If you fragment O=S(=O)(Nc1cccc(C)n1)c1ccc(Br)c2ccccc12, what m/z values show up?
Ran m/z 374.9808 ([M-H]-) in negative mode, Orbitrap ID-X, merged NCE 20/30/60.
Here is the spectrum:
LOW (up to 5%): 66.034
MID (5 to 30%): 90.034 [C6H4N-] 91.029 [C5H3N2-] 107.061 [C6H7N2-]
HIGH (over 30%): 78.918 [Br-] 219.975 311.017 374.978 [C16H12BrN2O2S-]
